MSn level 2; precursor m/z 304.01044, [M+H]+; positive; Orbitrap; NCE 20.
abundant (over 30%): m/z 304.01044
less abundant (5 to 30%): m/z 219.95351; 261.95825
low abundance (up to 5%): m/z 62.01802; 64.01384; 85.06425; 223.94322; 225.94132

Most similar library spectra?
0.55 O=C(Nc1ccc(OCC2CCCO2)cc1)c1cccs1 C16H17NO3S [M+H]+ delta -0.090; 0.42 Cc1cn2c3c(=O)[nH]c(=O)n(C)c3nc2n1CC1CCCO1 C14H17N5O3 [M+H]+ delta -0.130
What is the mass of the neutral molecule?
303.0041
Formula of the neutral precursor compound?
C10H14BrN3OS
Best-matching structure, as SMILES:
C1COC(CNc2nc(SC)ncc2Br)C1
